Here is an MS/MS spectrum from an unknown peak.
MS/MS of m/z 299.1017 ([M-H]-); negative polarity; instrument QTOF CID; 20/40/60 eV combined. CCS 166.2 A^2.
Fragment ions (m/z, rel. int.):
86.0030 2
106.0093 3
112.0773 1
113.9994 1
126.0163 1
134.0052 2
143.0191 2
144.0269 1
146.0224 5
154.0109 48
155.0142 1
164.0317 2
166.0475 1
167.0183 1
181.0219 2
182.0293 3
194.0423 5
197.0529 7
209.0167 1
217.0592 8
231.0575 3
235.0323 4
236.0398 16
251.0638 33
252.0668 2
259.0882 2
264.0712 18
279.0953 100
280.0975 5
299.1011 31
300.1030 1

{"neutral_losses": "FH (hydrogen fluoride) to 279.0953", "formula": "C14H15F3N2O2", "smiles": "CN(CC(=O)Nc1ccc(F)c(F)c1F)C(=O)C1CCC1"}
